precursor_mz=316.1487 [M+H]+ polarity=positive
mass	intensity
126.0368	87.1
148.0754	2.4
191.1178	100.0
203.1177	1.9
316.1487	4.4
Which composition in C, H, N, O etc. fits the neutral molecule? C17H21N3OS
Peak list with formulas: 191.1178 C11H15N2O+; 126.0368 C6H8NS+
Moieties: tertiary amine; pyridine; piperidine; thiazole
Structure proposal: Cc1nc(C)c(CN2CC3CC(C2)c2cccc(=O)n2C3)s1
Instrument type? Orbitrap ID-X
Energy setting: NCE 30
